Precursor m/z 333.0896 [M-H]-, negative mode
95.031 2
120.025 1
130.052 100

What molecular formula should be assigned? C16H15FN2O5. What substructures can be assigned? carboxylic acid, amide, benzene ring, morpholine, aryl fluoride. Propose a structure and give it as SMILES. c1(F)ccc(-c2nc(CC(=O)N3CCOC(C(=O)O)C3)co2)cc1. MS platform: Bruker timsTOF Pro 2. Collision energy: 60 eV. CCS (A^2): 180.9.
